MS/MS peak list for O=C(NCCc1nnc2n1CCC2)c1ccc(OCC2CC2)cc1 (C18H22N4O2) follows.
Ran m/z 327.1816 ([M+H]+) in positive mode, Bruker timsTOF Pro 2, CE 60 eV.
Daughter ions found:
(121.029 100%)
(136.088 91%)
(93.035 38%)
(108.057 21%)
(65.039 6%)
(137.084 3%)
Ion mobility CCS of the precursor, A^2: 191.4
